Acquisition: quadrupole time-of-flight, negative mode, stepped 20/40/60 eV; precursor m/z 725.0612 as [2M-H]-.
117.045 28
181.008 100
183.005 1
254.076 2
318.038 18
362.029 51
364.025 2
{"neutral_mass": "363.0347", "formula": "C15H13N3O4S2", "fragments": "181.008 C7H5N2O2S-; 117.045 C7H5N2-", "groups": "carboxylic acid, nitrile, sulfonamide, pyridine, thiophene", "smiles": "Cc1ncc(S(=O)(=O)N2CCc3sccc3C2C(=O)O)cc1C#N", "name": "5-[(5-cyano-6-methylpyridin-3-yl)sulfonyl]-4H,5H,6H,7H-thieno[3,2-c]pyridine-4-carboxylic acid"}
